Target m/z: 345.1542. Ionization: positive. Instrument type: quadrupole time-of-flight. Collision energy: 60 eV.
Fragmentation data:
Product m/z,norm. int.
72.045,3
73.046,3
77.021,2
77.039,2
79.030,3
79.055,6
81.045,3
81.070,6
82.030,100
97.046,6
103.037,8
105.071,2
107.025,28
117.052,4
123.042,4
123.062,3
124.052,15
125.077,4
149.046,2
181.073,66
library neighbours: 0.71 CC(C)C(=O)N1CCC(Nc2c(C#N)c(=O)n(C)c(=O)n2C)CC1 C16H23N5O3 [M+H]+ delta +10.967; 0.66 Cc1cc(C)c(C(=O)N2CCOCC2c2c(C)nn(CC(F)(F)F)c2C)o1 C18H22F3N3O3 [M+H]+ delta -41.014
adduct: [M+H]+
candidate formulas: C11H29N4O2PS2 (-0.1 ppm), C15H19F3N4O2 (+2.7 ppm), C17H20N4O4 (-4.5 ppm), C14H25N4O2PS (+9.7 ppm); 64 CHNOPSFCl formulas within 10 ppm
formula: C15H19F3N4O2
precursor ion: C15H20F3N4O2+
fragments: 181.073 C7H9N4O2+; 123.042 C5H6F3+; 117.052 C6H7F2+; 103.037 C5H5F2+; 81.070 C6H9+
smiles: Cn1c(NC2CCCCC2CC(F)(F)F)c(C#N)c(=O)n(C)c1=O
